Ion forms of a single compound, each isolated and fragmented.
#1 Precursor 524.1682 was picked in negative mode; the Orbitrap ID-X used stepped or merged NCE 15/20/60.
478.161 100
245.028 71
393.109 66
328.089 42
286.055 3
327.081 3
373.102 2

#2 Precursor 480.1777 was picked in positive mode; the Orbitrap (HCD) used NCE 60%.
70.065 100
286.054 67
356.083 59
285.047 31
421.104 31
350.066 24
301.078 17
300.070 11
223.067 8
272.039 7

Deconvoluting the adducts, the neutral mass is 479.1700 from 524.1682 as [M+HCOO]-, 479.1704 from 480.1777 as [M+H]+.
Provide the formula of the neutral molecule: C23H25ClF3N5O
Which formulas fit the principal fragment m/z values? from the [M+H]+ precursor, 421.104 C20H17ClF3N4O+; 350.066 C17H12ClF3N3+; 300.070 C16H12ClFN3+; 286.054 C15H10ClFN3+; 70.065 C4H8N+
Enter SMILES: CC(C)NC(=O)N1CCC(N=C2Nc3cc(F)ccc3N(CC(F)F)c3ccc(Cl)cc32)C1
What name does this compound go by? NVS-PAK1-1
